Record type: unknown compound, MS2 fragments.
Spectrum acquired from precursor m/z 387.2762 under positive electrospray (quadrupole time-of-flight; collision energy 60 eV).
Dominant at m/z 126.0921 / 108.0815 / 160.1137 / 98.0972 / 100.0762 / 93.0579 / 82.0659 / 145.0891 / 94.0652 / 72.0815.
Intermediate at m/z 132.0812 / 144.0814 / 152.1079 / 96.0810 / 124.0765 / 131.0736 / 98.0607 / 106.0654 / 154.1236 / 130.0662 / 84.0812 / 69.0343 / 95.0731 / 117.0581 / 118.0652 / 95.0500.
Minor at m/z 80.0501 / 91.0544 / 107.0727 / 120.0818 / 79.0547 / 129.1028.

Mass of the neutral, [M+H]+ basis: 387.2762 - 1.0073 = 386.2689 Da
10 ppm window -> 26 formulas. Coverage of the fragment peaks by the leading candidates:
C19H35FN4O3 -1.0 ppm, 92%
C22H34N4O2 +1.9 ppm, 100%
C20H39N2O3P -2.3 ppm, 84%
C15H31FN10O +5.9 ppm, 96%
C19H38N4O2S -6.8 ppm, 77%
Note: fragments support C22H34N4O2 best. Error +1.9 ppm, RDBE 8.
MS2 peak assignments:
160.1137 C11H14N+, loss of C11H21N3O2
126.0921 C7H12NO+, loss of C15H23N3O
108.0815 C7H10N+, loss of C15H25N3O2
100.0762 C5H10NO+, loss of C17H25N3O
98.0972 C6H12N+, loss of C16H23N3O2
Give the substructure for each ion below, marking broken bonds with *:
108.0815 *Cc1ccccc1N*
98.0972 *CN1CCCC(*)C1
Everything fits NC(=O)C1CCCN(Cc2ccccc2NC2CCN(C3CCOC3)CC2)C1, a C22H34N4O2 molecule.
